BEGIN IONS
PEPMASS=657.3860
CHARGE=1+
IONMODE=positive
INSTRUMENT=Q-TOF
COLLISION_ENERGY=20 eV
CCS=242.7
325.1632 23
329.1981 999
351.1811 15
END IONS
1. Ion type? [2M+H]+
2. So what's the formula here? C18H24N4O2
3. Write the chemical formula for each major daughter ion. 329.1981 C18H25N4O2+
